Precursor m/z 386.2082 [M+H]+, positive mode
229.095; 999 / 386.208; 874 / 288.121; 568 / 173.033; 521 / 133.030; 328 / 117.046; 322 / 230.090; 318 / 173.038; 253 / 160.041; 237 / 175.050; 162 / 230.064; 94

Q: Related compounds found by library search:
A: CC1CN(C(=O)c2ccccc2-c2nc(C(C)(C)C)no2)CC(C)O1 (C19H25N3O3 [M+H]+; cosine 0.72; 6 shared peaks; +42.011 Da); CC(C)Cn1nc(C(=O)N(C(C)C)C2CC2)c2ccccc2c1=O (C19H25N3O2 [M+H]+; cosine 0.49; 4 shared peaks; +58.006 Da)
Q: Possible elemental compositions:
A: C14H33ClN5O3P (-0.1 ppm), C21H27N3O4 (+2.0 ppm), C19H29F2N3OS (+2.6 ppm), C16H33F2N3OS2 (-6.2 ppm), C17H23N9O2 (+9.0 ppm); 62 CHNOPSFCl formulas within 10 ppm
Q: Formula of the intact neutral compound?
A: C21H27N3O4
Q: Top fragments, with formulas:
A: 229.095 C13H13N2O2+, 175.050 C9H7N2O2+, 117.046 C7H5N2+
Q: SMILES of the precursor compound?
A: CC(C)(C)c1noc(-c2ccccc2C(=O)N2CCCC(CCC(=O)O)C2)n1
Q: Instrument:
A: Bruker timsTOF Pro 2
Q: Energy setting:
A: 20/40/60 eV combined
Q: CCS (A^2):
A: 188.4
